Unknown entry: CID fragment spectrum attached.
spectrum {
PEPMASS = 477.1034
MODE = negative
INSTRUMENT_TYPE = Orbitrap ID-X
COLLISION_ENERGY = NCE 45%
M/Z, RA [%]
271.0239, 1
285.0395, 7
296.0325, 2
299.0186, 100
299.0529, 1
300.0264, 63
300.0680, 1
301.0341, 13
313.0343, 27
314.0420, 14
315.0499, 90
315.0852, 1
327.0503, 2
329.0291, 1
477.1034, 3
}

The [M-H]- assignment implies a neutral mass of 477.1034 + 1.0073 = 478.1107 Da.
Formula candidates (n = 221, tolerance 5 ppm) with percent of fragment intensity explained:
C20H18N10OS2 +0.1 ppm, 99%
C23H21ClF2N2O5 -0.1 ppm, 99%
C22H21F2N2O6P +0.3 ppm, 99%
C22H21F3N4OS2 -0.4 ppm, 99%
C22H22O12 -0.9 ppm, 99%
Tied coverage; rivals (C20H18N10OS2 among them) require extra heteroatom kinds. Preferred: C22H22O12, -0.9 ppm, RDBE 12.
Taking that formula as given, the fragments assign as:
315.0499 C16H11O7-, loss of an anhydrohexose (C6H10O5)
314.0420 C16H10O7-, loss of C6H11O5
313.0343 C16H9O7-, loss of C6H12O5
301.0341 C15H9O7-, loss of C7H12O5
300.0264 C15H8O7-, loss of C7H13O5
299.0186 C15H7O7-, loss of C7H14O5
285.0395 C15H9O6-, loss of C7H12O6
Substructure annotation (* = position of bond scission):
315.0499 *Oc1cc2oc(-c3ccc(O)c(O)c3)cc(=O)c2c(O)c1OC
314.0420 *Oc1cc2oc(-c3ccc(O)c(O)c3)cc(=O)c2c(O)c1OC
313.0343 *Oc1cc2oc(-c3ccc(O)c(O)c3)cc(=O)c2c(O)c1OC
301.0341 *Oc1cc2oc(-c3ccc(O)c(O)c3)cc(=O)c2c(O)c1O*
Pathway, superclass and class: Shikimates and Phenylpropanoids > Flavonoids
Here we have Nepitrin, C22H22O12, whose SMILES is COc1c(OC2OC(CO)C(O)C(O)C2O)cc2oc(-c3ccc(O)c(O)c3)cc(=O)c2c1O.
